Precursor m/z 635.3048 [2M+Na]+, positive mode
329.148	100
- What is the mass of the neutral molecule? 306.1580
- What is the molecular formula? C16H22N2O4
- Calculate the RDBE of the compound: 7
- Instrument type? Bruker timsTOF Pro 2
- Energy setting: 20/40/60 eV combined
- CCS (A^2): 247.3
